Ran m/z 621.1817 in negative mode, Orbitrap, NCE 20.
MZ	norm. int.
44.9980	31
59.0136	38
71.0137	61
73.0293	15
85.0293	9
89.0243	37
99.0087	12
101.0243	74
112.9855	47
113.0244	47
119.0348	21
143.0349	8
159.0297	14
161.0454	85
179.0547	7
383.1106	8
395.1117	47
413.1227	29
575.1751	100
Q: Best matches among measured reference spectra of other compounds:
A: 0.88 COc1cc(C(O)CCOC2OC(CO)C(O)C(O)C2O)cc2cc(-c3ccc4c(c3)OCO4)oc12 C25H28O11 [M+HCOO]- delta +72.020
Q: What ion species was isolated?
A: [M+HCOO]-
Q: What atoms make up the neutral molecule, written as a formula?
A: C28H32O13
Q: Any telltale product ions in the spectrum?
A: 113.0244 = hexuronic-acid or hexose ring fragment; 59.0136 = acetate or sugar cross-ring ion
Q: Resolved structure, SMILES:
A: COc1cc(C2c3cc4c(cc3C(OC3OC(CO)C(O)C(O)C3O)C3COC(=O)C23)OCO4)cc(OC)c1OC
Q: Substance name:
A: Podophyllotoxin 4-O-glucoside
